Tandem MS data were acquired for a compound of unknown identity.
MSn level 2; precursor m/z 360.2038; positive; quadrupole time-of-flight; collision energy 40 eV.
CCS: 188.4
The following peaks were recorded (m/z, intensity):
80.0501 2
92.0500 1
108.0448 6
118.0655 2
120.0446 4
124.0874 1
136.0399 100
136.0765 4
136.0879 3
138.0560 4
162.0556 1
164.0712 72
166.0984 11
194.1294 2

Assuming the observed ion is [M+H]+, M is 360.2038 - 1.0073 = 359.1965 Da.
For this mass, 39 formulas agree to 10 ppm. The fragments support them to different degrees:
C15H26FN5O4 -1.0 ppm, 100%
C18H25N5O3 +2.2 ppm, 100%
C13H26ClN9O +4.6 ppm, 100%
Parsimony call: C18H25N5O3 (+2.2 ppm, RDBE 9) beats C15H26FN5O4, which covers the fragments equally but needs more heteroatom kinds.
The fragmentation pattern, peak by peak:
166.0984 C8H12N3O+, loss of C10H14N2O2
164.0712 C9H10NO2+, loss of C9H16N4O
136.0765 C8H10NO+, loss of C10H16N4O2
136.0399 C7H6NO2+, loss of C11H20N4O
108.0448 C6H6NO+, loss of C12H20N4O2
Substructures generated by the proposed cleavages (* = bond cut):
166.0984 *CC1OCCC1c1nc(C)n[nH]1
164.0712 *C(=O)c1ccc(C)nc1OCC
136.0765 *c1ccc(C)nc1OCC
136.0399 *Oc1nc(C)ccc1C(*)=O
The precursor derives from 2-ethoxy-N,6-dimethyl-N-{[(2S,3S)-3-(3-methyl-1H-1,2,4-triazol-5-yl)oxolan-2-yl]methyl}pyridine-3-carboxamide (C18H25N5O3), SMILES CCOc1nc(C)ccc1C(=O)N(C)CC1OCCC1c1nc(C)n[nH]1.
